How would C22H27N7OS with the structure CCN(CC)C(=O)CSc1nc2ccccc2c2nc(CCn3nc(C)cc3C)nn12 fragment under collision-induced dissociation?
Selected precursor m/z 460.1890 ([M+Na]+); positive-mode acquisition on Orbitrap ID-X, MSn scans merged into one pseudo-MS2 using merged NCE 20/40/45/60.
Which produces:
mz,intensity
219.0644,17
315.1328,34
364.1199,9
460.1886,100
